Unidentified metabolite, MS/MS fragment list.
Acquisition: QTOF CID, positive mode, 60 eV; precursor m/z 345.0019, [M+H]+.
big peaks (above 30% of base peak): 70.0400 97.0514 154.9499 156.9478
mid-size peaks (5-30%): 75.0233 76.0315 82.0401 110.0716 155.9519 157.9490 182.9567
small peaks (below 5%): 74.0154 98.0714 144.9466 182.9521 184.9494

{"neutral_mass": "343.9943", "precursor_ion": "C11H14BrN4O2S+", "fragments": "154.9499 C6H4Br+; 110.0716 C5H8N3+; 97.0514 C3H5N4+; 82.0401 C3H4N3+; 76.0315 C6H4+; 75.0233 C6H3+; 74.0154 C6H2+; 70.0400 C2H4N3+", "formula": "C11H13BrN4O2S", "smiles": "CCn1cnnc1CNS(=O)(=O)c1ccccc1Br"}
